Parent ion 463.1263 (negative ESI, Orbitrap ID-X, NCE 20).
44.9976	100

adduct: [M+HCOO]-
formula: C17H21F3N4O3S
smiles: Cn1c(C2CCN(S(C)(=O)=O)CC2)nn(Cc2cccc(C(F)(F)F)c2)c1=O
